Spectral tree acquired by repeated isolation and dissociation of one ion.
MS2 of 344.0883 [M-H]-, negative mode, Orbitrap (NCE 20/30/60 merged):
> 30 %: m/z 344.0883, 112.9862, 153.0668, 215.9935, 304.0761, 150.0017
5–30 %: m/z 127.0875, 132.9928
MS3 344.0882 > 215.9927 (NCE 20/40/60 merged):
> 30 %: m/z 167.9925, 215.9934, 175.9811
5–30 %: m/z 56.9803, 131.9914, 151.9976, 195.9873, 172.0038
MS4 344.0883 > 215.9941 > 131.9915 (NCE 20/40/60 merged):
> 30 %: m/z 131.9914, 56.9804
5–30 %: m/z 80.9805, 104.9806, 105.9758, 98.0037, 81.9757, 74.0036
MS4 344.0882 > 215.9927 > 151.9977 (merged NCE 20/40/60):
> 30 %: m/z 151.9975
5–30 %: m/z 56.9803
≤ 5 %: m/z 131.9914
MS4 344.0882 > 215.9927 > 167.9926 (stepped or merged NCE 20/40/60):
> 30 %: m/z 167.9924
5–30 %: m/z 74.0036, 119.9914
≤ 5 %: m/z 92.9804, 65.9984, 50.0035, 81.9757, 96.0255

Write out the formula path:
C14H16F2N3O3S- -(C6H12N2O)-> C8H4F2NO2S- -(CH2F2O2)-> C7H2NS-
FORMULA: C14H17F2N3O3S
SMILES: CNC(=O)C1CCCN1C(=O)CNC(=O)c1ccsc1C(F)F
